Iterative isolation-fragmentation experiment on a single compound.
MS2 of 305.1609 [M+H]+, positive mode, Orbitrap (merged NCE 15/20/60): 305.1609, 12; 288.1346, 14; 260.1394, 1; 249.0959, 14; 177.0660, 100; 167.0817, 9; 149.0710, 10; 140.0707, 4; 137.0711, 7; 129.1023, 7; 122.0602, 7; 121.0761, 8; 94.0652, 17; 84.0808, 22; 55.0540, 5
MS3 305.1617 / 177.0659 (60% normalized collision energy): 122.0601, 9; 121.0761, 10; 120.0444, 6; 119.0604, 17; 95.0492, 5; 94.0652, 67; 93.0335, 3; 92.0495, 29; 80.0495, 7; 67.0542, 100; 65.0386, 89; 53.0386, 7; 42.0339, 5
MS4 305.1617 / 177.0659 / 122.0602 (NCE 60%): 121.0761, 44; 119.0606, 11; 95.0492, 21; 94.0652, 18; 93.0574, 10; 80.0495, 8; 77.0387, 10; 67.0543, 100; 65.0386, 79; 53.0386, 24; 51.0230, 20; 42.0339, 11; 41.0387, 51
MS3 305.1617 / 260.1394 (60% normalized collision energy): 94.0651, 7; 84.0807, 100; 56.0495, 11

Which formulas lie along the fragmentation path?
C15H21N4O3+, minus C6H12N2O gives C9H9N2O2+, minus C2HNO gives C7H8NO+
C15H21N4O3+, minus CH3NO gives C14H18N3O2+
FORMULA: C15H20N4O3
SMILES: NC(=O)C1CCCCN1C(=O)Cn1cnc2c(c1=O)CCC2
